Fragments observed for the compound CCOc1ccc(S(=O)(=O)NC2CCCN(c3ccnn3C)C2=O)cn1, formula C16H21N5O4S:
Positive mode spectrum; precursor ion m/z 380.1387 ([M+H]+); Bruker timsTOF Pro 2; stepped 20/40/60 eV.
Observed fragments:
380.1392 999 C16H22N5O4S+
150.1035 210 C8H12N3+
110.0722 150 C5H8N3+
335.1182 142 C15H19N4O3S+
195.1250 109 C9H15N4O+
186.0226 96 C7H8NO3S+
257.0713 83 C9H13N4O3S+
362.1300 75 C16H20N5O3S+
